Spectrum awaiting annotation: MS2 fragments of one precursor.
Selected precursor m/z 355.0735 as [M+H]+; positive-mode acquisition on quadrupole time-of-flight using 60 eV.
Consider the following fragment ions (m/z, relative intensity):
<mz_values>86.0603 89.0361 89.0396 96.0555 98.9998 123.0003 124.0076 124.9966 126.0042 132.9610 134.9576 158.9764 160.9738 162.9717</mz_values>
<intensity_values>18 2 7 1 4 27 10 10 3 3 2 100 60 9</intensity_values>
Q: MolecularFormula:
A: C15H16Cl2N4O2
Q: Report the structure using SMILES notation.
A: O=C(Nc1ccnn1Cc1cccc(Cl)c1Cl)C1CNCCO1
Q: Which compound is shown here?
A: N-{1-[(2,3-dichlorophenyl)methyl]-1H-pyrazol-5-yl}morpholine-2-carboxamide
